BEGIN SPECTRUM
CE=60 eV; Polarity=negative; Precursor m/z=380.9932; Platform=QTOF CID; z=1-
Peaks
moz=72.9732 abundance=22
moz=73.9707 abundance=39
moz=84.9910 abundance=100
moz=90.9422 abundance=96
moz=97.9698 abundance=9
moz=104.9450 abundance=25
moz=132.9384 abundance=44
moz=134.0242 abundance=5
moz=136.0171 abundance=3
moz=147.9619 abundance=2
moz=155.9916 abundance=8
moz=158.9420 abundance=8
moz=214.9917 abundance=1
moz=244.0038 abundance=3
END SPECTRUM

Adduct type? [M-H]-
neutral_monoisotopic_mass: 382.0002
Main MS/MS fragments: 104.9450 C2ClNS-, 97.9698 C3NOS-, 84.9910 CF3O-
Composition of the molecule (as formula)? C13H10ClF3N2O4S
Which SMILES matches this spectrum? COc1cccc(OC(F)(F)F)c1CNC(=O)c1snc(O)c1Cl
